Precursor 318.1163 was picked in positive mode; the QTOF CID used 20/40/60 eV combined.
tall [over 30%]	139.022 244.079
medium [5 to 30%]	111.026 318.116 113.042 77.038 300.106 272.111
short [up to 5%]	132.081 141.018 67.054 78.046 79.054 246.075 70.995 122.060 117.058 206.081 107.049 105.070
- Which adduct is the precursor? [M+H]+
- What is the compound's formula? C17H19NO3S
- What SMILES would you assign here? C(=O)(Nc1ccc(CC(C)C(=O)O)cc1)c1cc(C)sc1C
